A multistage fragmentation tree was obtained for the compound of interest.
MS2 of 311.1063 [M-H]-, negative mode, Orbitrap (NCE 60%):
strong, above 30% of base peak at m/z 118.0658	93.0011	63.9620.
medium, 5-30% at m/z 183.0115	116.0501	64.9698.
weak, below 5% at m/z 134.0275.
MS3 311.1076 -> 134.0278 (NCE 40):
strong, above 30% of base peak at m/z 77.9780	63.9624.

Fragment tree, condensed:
C14H19N2O4S- -(C10H11NO2)-> C4H8NO2S-
Question: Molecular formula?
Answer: C14H20N2O4S
Question: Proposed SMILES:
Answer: CCS(=O)(=O)N1CCN(C(C(=O)O)c2ccccc2)CC1
